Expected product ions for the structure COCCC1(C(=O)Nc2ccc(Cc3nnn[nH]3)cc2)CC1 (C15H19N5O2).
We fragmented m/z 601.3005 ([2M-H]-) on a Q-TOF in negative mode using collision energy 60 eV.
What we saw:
BIG PEAKS: 213.1033,225.1035,257.1299,300.1465 | MID-SIZE PEAKS: 245.1293,272.1414 | SMALL PEAKS: 186.0919,240.1156
CCS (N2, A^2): 234.7
